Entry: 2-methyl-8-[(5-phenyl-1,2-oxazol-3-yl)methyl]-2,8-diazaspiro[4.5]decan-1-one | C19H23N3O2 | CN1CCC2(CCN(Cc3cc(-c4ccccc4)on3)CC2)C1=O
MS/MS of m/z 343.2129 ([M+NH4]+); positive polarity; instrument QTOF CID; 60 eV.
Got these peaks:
79.0546 5 C6H7+
81.0703 14 C6H9+
91.0548 5 C7H7+
98.0968 96 C6H12N+
106.0659 4 C7H8N+
117.0575 7 C8H7N+
144.0685 9 C9H8N2+
159.0923 100 C10H11N2+
Ion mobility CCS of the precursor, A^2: 185.4
